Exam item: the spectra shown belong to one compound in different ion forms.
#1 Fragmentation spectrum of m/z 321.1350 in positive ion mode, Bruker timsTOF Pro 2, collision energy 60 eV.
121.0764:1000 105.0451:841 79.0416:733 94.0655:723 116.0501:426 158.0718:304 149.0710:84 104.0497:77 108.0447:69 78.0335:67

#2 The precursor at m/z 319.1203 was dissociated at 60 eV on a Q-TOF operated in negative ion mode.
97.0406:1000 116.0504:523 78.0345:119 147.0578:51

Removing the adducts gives 320.1277 from 321.1350 as [M+H]+; 320.1276 from 319.1203 as [M-H]-.
State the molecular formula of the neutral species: C18H16N4O2
Fragmentation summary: from the [M+H]+ precursor, 158.0718 C9H8N3+, 121.0764 C7H9N2+, 116.0501 C8H6N+, 105.0451 C6H5N2+, 79.0416 C5H5N+
Report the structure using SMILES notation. N#Cc1ccc(CN2CCC(NC(=O)c3ccncc3)C2=O)cc1
